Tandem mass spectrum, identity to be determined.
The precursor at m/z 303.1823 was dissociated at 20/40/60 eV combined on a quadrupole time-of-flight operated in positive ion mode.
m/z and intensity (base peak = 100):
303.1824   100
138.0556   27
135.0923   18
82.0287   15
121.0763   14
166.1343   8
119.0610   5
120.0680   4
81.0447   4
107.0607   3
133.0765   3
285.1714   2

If [M+H]+ is correct, the neutral compound is 303.1823 - 1.0073 = 302.1750 Da.
Tolerance 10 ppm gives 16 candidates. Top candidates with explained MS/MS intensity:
C9H22N10S +0.2 ppm, 83%
C13H23FN4O3 -1.3 ppm, 89%
C16H22N4O2 +2.5 ppm, 100%
C14H27N2O3P -3.0 ppm, 82%
C13H26N4O2S -8.7 ppm, 89%
C16H22N4O2 (+2.5 ppm, RDBE 8) gives the best fit to the product ions.
Main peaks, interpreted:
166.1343 C9H16N3+, loss of C7H7NO2
138.0556 C7H8NO2+, loss of C9H15N3
135.0923 C8H11N2+, loss of C8H12N2O2
121.0763 C7H9N2+, loss of C9H14N2O2
120.0680 C7H8N2+, loss of C9H15N2O2
119.0610 C7H7N2+, loss of C9H16N2O2
107.0607 C6H7N2+, loss of C10H16N2O2
82.0287 C4H4NO+, loss of C12H19N3O
81.0447 C4H5N2+, loss of C12H18N2O2
Substructures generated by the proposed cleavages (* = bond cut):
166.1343 *N(C)CC1CCn2ccnc2C1
138.0556 *C(=O)c1c(C)noc1CC
135.0923 *CC1CCn2ccnc2C1
121.0763 *C1CCn2ccnc2C1
The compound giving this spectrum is 5-ethyl-N-({5H,6H,7H,8H-imidazo[1,2-a]pyridin-7-yl}methyl)-N,3-dimethyl-1,2-oxazole-4-carboxamide, C16H22N4O2, SMILES CCc1onc(C)c1C(=O)N(C)CC1CCn2ccnc2C1.
Any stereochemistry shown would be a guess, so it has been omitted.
